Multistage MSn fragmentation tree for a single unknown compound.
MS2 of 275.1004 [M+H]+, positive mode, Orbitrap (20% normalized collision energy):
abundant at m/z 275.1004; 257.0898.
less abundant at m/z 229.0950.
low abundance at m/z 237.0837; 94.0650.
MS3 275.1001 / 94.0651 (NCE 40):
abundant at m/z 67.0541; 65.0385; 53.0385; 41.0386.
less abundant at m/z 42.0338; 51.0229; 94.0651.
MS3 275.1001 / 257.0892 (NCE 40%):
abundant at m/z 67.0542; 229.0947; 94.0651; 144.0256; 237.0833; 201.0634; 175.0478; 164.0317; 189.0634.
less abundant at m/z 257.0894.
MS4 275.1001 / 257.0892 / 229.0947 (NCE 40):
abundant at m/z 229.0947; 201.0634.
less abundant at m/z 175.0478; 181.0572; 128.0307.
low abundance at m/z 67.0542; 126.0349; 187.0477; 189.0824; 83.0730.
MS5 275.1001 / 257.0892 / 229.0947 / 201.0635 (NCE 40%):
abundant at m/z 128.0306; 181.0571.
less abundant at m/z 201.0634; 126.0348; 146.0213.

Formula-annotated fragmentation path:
C12H14F3N2O2+, minus C6H6F3NO2 gives C6H8N+
C12H14F3N2O2+, minus H2O gives C12H12F3N2O+, minus CO gives C11H12F3N2+, minus C2H4 gives C9H8F3N2+
FORMULA: C12H13F3N2O2
SMILES: C1CCC(C(=O)O)CN1c1ncccc1C(F)(F)F
